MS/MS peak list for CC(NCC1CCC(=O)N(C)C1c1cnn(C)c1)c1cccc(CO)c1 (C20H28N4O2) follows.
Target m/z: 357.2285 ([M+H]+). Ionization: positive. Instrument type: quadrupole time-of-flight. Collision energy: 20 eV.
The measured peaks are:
135.080=21 C9H11O+, 164.108=58 C10H14NO+, 186.046=3, 194.130=100 C10H16N3O+, 206.127=38 C11H16N3O+
Ion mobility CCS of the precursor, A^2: 205.3
